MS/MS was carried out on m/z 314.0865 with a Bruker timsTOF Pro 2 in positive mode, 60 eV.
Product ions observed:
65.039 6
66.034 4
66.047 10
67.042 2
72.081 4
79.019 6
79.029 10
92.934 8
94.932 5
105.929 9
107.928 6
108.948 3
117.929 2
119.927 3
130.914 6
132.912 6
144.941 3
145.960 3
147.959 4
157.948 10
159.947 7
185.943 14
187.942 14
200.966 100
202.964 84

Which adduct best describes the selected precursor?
[M+H-H2O]+
Anyone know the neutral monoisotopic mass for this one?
331.0895
Proposed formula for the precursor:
C13H21BrN3O+
Fragmentation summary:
200.966 C6H6BrN2O+; 185.943 C5H3BrN2O+; 157.948 C4H3BrN2+
Which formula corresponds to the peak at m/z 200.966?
C6H6BrN2O+
Which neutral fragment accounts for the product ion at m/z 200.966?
C7H15N
MolecularFormula:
C13H22BrN3O2
What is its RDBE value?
4
Anyone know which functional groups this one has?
amide, alcohol, pyrazole, aryl bromide
Structure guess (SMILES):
CCc1n[nH]c(C(=O)NC(C(C)C)C(C)(C)O)c1Br
